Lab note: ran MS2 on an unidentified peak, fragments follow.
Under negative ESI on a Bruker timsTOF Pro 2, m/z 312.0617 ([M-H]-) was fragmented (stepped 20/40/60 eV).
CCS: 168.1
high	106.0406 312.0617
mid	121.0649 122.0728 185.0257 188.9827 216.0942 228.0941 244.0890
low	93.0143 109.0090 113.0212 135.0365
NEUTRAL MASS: 313.0697
FORMULA: C13H13F2N3O2S
RDBE: 8
SMILES: Cc1cc(C)nc(NS(=O)(=O)Cc2ccc(F)cc2F)n1
NAME: 1-(2,4-difluorophenyl)-N-(4,6-dimethylpyrimidin-2-yl)methanesulfonamide
